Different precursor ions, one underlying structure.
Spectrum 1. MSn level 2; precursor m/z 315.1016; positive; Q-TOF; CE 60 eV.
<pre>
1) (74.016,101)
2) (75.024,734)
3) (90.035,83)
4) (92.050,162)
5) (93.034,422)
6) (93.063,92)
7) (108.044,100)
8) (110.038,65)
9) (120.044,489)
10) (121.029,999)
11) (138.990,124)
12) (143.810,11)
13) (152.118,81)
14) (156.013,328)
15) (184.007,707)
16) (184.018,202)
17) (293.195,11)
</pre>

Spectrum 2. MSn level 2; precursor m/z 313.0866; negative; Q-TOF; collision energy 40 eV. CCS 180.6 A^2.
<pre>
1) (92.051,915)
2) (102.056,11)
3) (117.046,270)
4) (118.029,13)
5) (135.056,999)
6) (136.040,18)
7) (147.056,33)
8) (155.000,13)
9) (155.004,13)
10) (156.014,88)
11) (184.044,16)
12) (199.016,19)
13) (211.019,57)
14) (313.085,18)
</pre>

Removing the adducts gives 314.0943 from 315.1016 as [M+H]+; 314.0939 from 313.0866 as [M-H]-.
Q: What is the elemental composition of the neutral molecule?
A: C13H18N2O5S
Q: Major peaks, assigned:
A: from the [M-H]- precursor, 211.019 C8H7N2O3S-, 156.014 C6H6NO2S-, 92.051 C6H6N-
Q: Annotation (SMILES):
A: C(NC(=O)c1ccc(S(N)(=O)=O)cc1)C(C)C(=O)OCC
